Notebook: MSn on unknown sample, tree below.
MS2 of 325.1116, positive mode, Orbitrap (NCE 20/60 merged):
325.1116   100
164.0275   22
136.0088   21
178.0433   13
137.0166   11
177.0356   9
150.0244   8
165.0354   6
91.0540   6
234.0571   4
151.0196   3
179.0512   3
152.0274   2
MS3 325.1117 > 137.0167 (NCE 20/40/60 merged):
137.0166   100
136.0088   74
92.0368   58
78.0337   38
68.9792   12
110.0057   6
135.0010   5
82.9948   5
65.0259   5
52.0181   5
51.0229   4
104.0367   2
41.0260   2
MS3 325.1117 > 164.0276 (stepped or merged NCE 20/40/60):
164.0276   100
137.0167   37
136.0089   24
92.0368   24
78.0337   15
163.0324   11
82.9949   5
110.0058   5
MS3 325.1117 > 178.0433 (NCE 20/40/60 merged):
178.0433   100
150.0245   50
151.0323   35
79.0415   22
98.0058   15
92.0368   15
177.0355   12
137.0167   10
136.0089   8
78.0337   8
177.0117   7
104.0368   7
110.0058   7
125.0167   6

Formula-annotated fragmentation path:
C17H17N4OS+ -(C11H12N2O)-> C6H5N2S+
C17H17N4OS+ -(C10H11NO)-> C7H6N3S+
C17H17N4OS+ -(C9H9NO)-> C8H8N3S+
Adduct	[M+H]+
Formula	C17H16N4OS
Smiles	O=C1CN(c2nc3cnccc3s2)CCN1Cc1ccccc1
